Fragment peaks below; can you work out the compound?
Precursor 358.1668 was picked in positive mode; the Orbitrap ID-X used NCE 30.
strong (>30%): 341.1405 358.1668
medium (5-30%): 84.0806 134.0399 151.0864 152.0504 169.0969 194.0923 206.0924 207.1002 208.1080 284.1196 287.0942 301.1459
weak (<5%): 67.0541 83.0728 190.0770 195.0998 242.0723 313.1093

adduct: [M+H]+
neutral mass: 357.1601
formula: C18H20FN5O2
class: Benzonitriles
groups: primary amine, aniline nitrogen, nitrile, benzene ring, piperidine, pyrimidine, aryl fluoride
smiles: Cn1c(=O)cc(N2CCCC(N)C2)n(Cc2cc(F)ccc2C#N)c1=O
name: Trelagliptin
